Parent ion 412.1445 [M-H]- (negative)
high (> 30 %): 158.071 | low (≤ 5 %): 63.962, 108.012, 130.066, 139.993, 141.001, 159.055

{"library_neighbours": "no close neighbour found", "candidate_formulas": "C19H25ClFN3O4 (0.0 ppm), C20H23N5O3S (-0.9 ppm), C21H16FN9 (+1.2 ppm); 72 CHNOPSFCl formulas within 5 ppm", "formula": "C20H23N5O3S", "precursor_ion": "C20H22N5O3S-", "smiles": "Cc1cc(-c2cccnc2)nn1CCNC(=O)c1ccc(S(=O)(=O)N(C)C)cc1", "instrument": "Orbitrap ID-X", "collision_energy": "NCE 60"}
